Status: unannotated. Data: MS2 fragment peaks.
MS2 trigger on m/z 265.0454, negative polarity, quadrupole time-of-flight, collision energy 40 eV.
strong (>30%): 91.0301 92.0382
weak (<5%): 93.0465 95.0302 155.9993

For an [M-H]- ion, the uncharged species has mass 265.0454 + 1.0073 = 266.0527 Da.
Accurate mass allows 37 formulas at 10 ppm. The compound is C12H11FN2O2S (+0.6 ppm, 8 rings plus double bonds).
Which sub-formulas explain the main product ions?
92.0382 C5H4N2-, loss of C7H6FO2S
91.0301 C5H3N2-, loss of C7H7FO2S
The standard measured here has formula C12H11FN2O2S and structure O=S(=O)(Cc1ccc(F)cc1)Nc1cccnc1.
